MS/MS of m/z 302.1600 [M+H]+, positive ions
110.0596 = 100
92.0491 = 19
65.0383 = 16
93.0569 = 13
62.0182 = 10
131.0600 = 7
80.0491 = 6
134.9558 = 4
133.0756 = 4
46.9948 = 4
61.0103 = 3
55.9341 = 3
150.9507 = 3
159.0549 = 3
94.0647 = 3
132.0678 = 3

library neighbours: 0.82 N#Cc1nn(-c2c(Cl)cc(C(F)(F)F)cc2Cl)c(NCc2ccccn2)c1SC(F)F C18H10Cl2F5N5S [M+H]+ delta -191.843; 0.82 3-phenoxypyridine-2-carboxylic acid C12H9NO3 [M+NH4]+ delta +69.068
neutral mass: 301.1539
formula: C15H19N5O2
smiles: CC1CCOCCN1C(=O)c1cn(Cc2ccccn2)nn1
instrument: Orbitrap ID-X
collision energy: NCE 60
